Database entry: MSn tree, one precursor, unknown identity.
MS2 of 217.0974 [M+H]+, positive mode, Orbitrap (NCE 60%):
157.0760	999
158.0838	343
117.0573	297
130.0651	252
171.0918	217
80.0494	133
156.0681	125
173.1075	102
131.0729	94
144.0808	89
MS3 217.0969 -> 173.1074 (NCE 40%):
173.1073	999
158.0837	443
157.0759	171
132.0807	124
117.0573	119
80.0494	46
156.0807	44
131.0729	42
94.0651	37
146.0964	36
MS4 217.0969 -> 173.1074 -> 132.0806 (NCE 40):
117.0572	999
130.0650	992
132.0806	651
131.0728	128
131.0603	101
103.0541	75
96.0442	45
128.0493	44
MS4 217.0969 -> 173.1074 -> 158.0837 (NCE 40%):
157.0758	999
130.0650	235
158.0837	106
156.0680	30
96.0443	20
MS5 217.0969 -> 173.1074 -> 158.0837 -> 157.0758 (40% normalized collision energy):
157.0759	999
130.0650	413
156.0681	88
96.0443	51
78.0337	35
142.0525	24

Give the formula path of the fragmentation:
C12H13N2O2+ -(CO2)-> C11H13N2+ -(C2H3N)-> C9H10N+
C12H13N2O2+ -(CO2)-> C11H13N2+ -(CH3)-> C10H10N2+ -(H)-> C10H9N2+
Q: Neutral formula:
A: C12H12N2O2
Q: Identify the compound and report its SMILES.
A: Cc1c(C(=O)O)cc(C)n1-c1cccnc1
